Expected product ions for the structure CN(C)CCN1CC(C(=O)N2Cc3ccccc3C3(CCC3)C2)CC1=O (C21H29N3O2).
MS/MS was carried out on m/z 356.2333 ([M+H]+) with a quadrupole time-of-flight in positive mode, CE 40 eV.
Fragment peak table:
(311.176;100)
(283.145;87)
(110.060;65)
(356.233;8)
(328.201;8)
(129.070;6)
(157.102;6)
(186.128;5)
(82.065;5)
(158.099;4)
(282.149;3)
(72.081;3)
(172.112;2)
(254.153;2)
